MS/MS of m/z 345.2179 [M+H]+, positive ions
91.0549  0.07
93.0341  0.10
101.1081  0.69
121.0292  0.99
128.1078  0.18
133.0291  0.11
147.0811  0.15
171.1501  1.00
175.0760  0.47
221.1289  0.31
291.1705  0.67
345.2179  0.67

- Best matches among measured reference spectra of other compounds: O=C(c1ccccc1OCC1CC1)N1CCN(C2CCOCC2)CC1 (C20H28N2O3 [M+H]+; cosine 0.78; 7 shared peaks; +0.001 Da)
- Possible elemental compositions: C20H28N2O3 (+1.8 ppm), C15H26F2N6O (-8.7 ppm), C17H29F5O (-9.4 ppm), C25H28O (-9.9 ppm); 27 CHNOPSFCl formulas within 10 ppm
- Neutral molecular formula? C20H28N2O3
- Inferred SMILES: CC(C)C(=O)N1CCCN(C(=O)c2ccccc2OCC2CC2)CC1
- Compound: 1-{4-[2-(cyclopropylmethoxy)benzoyl]-1,4-diazepan-1-yl}-2-methylpropan-1-one
- Which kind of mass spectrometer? Bruker timsTOF Pro 2
- Energy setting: stepped 20/40/60 eV
- CCS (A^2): 179.6
